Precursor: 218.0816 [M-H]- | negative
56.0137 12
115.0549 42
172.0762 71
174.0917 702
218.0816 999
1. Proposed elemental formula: C12H13NO3
2. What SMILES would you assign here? O=C(O)CNC(=O)c1ccc2c(c1)CCC2
3. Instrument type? Orbitrap ID-X
4. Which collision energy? merged NCE 20/30/60
